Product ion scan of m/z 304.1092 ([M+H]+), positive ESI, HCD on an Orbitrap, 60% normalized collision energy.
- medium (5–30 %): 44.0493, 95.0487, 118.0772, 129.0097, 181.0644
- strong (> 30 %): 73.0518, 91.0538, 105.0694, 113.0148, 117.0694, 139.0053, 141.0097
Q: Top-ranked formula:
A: C17H18ClNO2
Q: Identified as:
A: 2-(4-chlorophenoxy)-N-(3-phenylpropyl)acetamide
Q: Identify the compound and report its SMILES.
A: O=C(COc1ccc(Cl)cc1)NCCCc1ccccc1
